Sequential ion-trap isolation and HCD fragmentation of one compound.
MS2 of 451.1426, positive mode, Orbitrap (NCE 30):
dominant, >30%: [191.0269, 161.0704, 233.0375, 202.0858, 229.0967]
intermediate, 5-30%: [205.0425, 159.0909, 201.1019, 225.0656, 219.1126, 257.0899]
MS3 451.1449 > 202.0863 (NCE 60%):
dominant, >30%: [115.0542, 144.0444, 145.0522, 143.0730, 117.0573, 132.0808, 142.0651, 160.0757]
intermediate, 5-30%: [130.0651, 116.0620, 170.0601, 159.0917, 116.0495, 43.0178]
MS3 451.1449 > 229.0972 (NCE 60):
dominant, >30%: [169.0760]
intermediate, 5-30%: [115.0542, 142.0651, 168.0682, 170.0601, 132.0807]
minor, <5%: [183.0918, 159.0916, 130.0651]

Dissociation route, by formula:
C23H23N4O4S+ -(C11H11N3O2S)-> C12H12NO2+
C23H23N4O4S+ -(C10H10N2O2S)-> C13H13N2O2+
- What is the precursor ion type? [M+H]+
- Identify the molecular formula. C23H22N4O4S
- SMILES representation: COC(=O)C(Cc1c[nH]c2ccccc12)NC(=O)CSCc1nc(=O)c2ccccc2[nH]1
